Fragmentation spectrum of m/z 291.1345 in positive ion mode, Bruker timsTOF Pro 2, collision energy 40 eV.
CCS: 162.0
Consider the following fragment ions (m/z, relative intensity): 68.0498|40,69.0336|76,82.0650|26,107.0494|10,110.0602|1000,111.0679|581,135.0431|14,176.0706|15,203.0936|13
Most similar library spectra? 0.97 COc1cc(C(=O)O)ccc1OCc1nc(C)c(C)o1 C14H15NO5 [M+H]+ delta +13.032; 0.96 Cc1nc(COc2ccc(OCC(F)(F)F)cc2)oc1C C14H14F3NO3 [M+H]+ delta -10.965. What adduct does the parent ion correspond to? [M+H]+. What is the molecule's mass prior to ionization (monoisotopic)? 290.1267. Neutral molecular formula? C15H18N2O4. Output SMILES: Cc1nc(COc2ccc(OC(C)C(N)=O)cc2)oc1C. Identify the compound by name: 2-{4-[(4,5-dimethyl-1,3-oxazol-2-yl)methoxy]phenoxy}propanamide.
